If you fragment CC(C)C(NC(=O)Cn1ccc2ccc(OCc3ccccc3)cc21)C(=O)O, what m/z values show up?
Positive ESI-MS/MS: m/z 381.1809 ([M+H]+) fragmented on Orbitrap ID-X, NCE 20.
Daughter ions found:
91.0541 43
236.1068 100
290.1250 5
303.1339 2
335.1750 43
381.1804 22
